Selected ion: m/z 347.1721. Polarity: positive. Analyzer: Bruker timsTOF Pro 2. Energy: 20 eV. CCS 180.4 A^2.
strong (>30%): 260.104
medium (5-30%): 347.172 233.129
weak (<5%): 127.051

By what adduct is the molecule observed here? [M+H]+
Neutral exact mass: 346.1641
Possible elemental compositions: C17H22N4O4 (+2.1 ppm), C16H27ClN2O4 (-3.2 ppm), C13H18N10O2 (+9.8 ppm); 54 CHNOPSFCl formulas within 10 ppm
MolecularFormula: C17H22N4O4
So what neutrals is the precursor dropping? C4H9NO (morpholine) to 260.104
Assigned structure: C1COCCN1C(=O)c1ccc(C)c(NCC(=O)N2CCNC2=O)c1
